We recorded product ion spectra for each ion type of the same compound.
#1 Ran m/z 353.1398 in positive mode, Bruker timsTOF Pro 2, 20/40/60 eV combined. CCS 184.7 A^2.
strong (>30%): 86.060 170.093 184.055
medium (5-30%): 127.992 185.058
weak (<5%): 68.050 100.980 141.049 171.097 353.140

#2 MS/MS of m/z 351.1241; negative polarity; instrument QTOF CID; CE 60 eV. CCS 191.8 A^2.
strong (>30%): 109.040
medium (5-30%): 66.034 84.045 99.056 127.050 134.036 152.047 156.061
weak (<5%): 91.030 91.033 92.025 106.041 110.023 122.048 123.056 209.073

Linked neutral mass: 352.1325 from 353.1398 as [M+H]+; 352.1314 from 351.1241 as [M-H]-
{"formula": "C14H20N6O3S", "fragments": "from the [M-H]- precursor, 152.047 C6H6N3O2-, 134.036 C6H4N3O-, 127.050 C5H7N2O2-, 109.040 C5H5N2O-, 99.056 C4H7N2O-", "smiles": "Cc1noc(C2CC(O)CN2C(=O)Nc2nnc(C(C)(C)C)s2)n1"}
